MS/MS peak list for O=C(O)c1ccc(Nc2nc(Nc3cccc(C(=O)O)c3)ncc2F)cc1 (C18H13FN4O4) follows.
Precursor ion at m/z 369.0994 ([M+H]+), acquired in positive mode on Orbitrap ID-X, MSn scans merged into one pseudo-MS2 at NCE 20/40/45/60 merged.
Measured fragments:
65.039, 5.6 / 92.049, 2.7 C6H6N+ / 120.044, 3.8 C7H6NO+ / 149.051, 2.6 / 156.056, 5.1 /
161.051, 11.1 / 176.062, 15.5 / 207.057, 3.6 / 258.090, 2.2 / 259.098, 3.6 C16H11N4+ /
267.104, 10.3 / 277.089, 7.2 C16H10FN4+ / 279.104, 4.2 C16H12FN4+ / 295.099, 15.0 C16H12FN4O+ / 303.088, 3.2 C17H11N4O2+ /
305.084, 2.7 C17H10FN4O+ / 323.094, 60.6 C17H12FN4O2+ / 351.089, 27.6 C18H12FN4O3+ / 369.099, 100.0 C18H14FN4O4+
